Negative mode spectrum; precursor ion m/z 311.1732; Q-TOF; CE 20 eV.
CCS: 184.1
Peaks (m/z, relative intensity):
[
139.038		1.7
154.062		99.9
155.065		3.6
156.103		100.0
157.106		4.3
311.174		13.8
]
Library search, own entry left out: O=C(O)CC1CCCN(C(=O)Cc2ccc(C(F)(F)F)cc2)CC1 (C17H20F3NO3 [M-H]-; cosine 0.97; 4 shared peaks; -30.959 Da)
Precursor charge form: [M-H]-
What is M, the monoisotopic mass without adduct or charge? 312.1798
What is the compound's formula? C14H24N4O4
Fragment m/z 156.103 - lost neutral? C6H9N3O2
Identify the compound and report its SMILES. COC(=O)c1cc(NC(=O)NC(CO)CC(C)(C)C)n(C)n1
